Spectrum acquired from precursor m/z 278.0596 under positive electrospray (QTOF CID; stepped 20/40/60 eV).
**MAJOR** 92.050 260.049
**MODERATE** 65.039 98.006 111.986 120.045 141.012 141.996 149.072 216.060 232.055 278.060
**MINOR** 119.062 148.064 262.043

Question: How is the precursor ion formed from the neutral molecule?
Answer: [M+H]+
Question: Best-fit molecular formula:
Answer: C12H11N3O3S
Question: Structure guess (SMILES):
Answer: c1(CNC(=O)c2cccc(C)n2)nc(C(=O)O)cs1
Question: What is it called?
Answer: 2-{[(6-methylpyridin-2-yl)formamido]methyl}-1,3-thiazole-4-carboxylic acid
